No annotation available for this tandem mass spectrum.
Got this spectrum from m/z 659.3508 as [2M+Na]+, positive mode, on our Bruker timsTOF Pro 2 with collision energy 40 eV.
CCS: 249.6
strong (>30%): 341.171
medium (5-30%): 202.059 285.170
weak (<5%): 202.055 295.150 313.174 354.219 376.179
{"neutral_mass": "318.1804", "formula": "C15H22N6O2", "rdbe": "8", "smiles": "Cc1nnc(Cn2nnc(C(=O)NC(C)C3CCCC3)c2C)o1"}
